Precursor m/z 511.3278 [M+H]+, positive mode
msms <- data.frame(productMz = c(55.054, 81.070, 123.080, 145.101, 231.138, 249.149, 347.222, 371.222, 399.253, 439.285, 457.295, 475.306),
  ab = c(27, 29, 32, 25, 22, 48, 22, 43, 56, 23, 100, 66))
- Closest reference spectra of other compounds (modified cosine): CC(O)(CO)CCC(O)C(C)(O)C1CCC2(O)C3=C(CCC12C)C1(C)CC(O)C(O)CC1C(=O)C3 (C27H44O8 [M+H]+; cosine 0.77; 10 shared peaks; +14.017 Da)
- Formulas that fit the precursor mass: C24H45F3N4O2S (-2.0 ppm), C24H51ClN4OS2 (+2.4 ppm), C28H46O8 (+2.5 ppm); 56 CHNOPSFCl formulas within 5 ppm
- From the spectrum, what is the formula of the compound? C28H46O8
- Structure, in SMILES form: CC(CC(O)C(C)(O)C1CCC2(O)C3=CC(=O)C4CC(O)C(O)CC4(C)C3CCC12C)C(C)(O)CO
- Occurrence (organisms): Chenopodium quinoa
- Instrument: Orbitrap ID-X, MSn scans merged into one pseudo-MS2
- Collision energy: NCE 15/20/40/60 merged
